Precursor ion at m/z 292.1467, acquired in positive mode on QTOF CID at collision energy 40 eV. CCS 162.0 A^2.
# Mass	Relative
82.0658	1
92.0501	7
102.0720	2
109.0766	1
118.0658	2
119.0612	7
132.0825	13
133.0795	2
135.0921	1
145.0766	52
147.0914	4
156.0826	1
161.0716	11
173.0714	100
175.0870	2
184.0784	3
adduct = [M+H]+
formula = C15H18FN3O2
smiles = Cc1cccn2c(=O)cc(CN3CC(F)CC3CO)nc12
